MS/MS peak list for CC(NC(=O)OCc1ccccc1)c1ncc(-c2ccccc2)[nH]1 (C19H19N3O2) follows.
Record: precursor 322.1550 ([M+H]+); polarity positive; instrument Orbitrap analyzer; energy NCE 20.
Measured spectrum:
m/z: 322.1541; Int: 100
m/z: 171.0914; Int: 99
m/z: 261.1379; Int: 45
m/z: 91.0540; Int: 29
m/z: 201.0655; Int: 22
m/z: 235.1225; Int: 6
